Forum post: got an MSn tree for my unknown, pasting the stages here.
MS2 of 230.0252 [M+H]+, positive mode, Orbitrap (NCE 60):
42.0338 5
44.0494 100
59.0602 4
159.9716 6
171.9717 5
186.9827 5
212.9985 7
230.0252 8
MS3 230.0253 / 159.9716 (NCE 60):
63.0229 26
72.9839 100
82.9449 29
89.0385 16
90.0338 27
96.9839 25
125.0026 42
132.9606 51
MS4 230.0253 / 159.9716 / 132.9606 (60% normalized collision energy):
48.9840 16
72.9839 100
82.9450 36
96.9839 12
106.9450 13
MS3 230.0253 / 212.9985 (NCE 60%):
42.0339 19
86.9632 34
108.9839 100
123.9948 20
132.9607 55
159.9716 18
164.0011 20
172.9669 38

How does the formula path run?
C9H10Cl2N3+, minus C3H6N2 gives C6H4Cl2N+, minus CHN gives C5H3Cl2+
C9H10Cl2N3+, minus H3N gives C9H7Cl2N2+
FORMULA	C9H9Cl2N3
CLASS	Halobenzenes
SMILES	Clc1cccc(Cl)c1NC1=NCCN1
NAME	clonidine
